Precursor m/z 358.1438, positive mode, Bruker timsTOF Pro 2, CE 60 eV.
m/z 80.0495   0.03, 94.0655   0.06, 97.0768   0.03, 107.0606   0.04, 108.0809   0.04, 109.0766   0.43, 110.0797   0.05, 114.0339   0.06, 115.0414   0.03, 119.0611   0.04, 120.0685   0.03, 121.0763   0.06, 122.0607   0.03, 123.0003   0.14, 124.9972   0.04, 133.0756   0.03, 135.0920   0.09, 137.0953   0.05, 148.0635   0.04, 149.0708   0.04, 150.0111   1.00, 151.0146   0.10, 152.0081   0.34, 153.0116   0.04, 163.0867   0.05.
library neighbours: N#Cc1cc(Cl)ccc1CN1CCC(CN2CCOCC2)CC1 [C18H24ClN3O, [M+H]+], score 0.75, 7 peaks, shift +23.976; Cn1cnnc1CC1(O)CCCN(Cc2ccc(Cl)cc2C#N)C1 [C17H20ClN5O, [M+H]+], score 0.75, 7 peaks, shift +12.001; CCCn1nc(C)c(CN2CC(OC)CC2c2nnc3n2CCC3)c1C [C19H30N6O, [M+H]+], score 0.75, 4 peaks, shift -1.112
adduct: [M+H]+
candidate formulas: C16H25ClN3O2P (-2.1 ppm), C18H20ClN5O (+2.5 ppm), C12H27N3O5S2 (-7.5 ppm); 69 CHNOPSFCl formulas within 10 ppm
formula: C18H20ClN5O
fragments: 150.0111 C8H5ClN+; 135.0920 C8H11N2+; 123.0003 C7H4Cl+; 121.0763 C7H9N2+; 109.0766 C6H9N2+
smiles: NC(=O)C1CN(Cc2ccc(Cl)cc2C#N)CC1c1cnn(C)c1C
